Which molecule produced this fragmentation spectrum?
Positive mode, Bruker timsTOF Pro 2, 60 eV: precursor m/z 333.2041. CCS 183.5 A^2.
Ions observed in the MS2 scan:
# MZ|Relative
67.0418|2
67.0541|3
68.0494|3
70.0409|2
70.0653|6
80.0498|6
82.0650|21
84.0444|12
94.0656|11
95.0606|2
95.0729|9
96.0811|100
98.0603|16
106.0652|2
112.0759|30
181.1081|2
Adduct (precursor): [M+H]+. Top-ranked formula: C16H24N6O2. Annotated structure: OC1(Cn2ccnn2)CCN(Cc2noc(C3CCCCC3)n2)C1. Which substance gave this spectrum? 1-[(5-cyclohexyl-1,2,4-oxadiazol-3-yl)methyl]-3-[(1H-1,2,3-triazol-1-yl)methyl]pyrrolidin-3-ol.
